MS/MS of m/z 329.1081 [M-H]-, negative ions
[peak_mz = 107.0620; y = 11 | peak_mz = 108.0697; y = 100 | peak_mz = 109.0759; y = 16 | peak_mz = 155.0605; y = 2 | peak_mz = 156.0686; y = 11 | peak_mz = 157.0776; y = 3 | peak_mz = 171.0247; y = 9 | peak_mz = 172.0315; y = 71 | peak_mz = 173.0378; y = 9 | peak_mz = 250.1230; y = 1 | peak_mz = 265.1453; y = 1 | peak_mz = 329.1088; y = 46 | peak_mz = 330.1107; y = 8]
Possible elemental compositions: C16H18N4O2S (+1.0 ppm), C14H23N2O3PS (-4.0 ppm), C9H23N4O5PS (+8.2 ppm); 65 CHNOPSFCl formulas within 10 ppm. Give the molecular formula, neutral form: C16H18N4O2S. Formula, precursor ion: C16H17N4O2S-. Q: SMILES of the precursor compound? c1cnc2c(C)ccc(NS(=O)(=O)c3c(C)nn(C)c3C)c2c1. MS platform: Bruker timsTOF Pro 2. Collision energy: 40 eV. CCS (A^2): 177.5.
